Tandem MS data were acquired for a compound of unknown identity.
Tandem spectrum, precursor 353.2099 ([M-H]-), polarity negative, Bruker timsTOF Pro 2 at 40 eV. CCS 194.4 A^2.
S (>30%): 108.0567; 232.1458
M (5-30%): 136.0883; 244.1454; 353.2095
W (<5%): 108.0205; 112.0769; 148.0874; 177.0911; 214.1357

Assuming [M-H]-, what neutral mass results? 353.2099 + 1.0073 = 354.2172 Da.
Taking C19H26N6O from the 36 candidates at 10 ppm (+1.0 ppm error, RDBE 10).
Explained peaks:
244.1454 C14H18N3O-, loss of C5H7N3
232.1458 C13H18N3O-, loss of C6H7N3
136.0883 C7H10N3-, loss of C12H15N3O
108.0567 C5H6N3-, loss of C14H19N3O
108.0205 C4H2N3O-, loss of C15H23N3
Assign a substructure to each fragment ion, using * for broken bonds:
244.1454 *CCCC(C*)c1n[nH]cc1NC(=O)C1CCCC1
108.0567 *N(*)c1cncc(C)n1
108.0205 *C(=O)Nc1c[nH]nc1*
Verdict: Cc1cncc(N2CCCC(c3n[nH]cc3NC(=O)C3CCCC3)C2)n1 (formula C19H26N6O).
